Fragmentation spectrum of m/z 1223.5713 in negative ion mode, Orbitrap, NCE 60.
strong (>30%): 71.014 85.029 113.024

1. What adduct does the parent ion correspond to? [M-H]-
2. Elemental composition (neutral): C57H92O28
3. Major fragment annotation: 113.024 C5H5O3-; 85.029 C4H5O2-; 71.014 C3H3O2-
4. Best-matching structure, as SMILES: CC1OC(OC2C(OC(=O)C34CCC(C)(C)CC3C3=CCC5C6(C)CC(O)C(OC7OC(CO)C(O)C(O)C7O)C(C)(CO)C6C(O)CC5(C)C3(C)CC4O)OCC(O)C2O)C(O)C(O)C1OC1OCC(O)C(OC2OCC(O)(CO)C2O)C1O
5. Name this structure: Butyroside B
